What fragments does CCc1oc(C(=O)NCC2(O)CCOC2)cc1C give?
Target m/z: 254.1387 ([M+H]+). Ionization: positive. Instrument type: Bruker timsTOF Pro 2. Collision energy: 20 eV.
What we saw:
m/z & Abund & ion \\
83.0499 & 387 & C5H7O+ \\
137.0602 & 999 & C8H9O2+ \\
166.0870 & 127 & C9H12NO2+ \\
236.1287 & 215 & C13H18NO3+ \\
254.1397 & 214 & C13H20NO4+ \\
